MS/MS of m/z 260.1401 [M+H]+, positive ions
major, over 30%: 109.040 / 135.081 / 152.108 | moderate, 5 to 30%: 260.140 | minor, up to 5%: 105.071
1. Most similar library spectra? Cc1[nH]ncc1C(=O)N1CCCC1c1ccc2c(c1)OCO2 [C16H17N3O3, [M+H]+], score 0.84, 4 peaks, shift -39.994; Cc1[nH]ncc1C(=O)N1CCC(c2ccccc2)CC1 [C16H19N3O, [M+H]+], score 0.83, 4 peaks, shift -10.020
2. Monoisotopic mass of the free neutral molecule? 259.1321
3. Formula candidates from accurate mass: C7H17N9S (+0.2 ppm), C9H20F3N3S (-0.7 ppm), C14H17N3O2 (+2.9 ppm), C9H18ClN7 (+6.2 ppm); 12 CHNOPSFCl formulas within 10 ppm
4. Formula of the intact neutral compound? C14H17N3O2
5. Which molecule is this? N-[2-(2-methoxyphenyl)ethyl]-5-methyl-1H-pyrazole-4-carboxamide
6. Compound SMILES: COc1ccccc1CCNC(=O)c1cn[nH]c1C
7. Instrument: Bruker timsTOF Pro 2
8. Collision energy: 20 eV
9. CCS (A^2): 160.1
